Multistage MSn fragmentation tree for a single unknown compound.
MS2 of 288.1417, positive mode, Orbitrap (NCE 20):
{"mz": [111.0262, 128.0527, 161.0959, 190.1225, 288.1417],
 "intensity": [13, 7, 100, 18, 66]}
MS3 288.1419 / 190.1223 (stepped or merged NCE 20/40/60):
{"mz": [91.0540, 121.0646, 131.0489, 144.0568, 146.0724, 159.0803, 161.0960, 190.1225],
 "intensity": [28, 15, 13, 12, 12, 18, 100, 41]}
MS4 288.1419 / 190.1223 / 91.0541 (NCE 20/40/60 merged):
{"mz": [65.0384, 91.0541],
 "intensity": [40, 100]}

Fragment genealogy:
C17H22NOS+, minus C5H6S gives C12H16NO+, minus C5H9NO gives C7H7+
Question: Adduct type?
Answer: [M+H]+
Question: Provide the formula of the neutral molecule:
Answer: C17H21NOS
Question: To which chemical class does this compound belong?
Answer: Benzenoids / Tetralins
Question: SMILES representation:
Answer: COc1cccc2c1CCC(NCCc1cccs1)C2
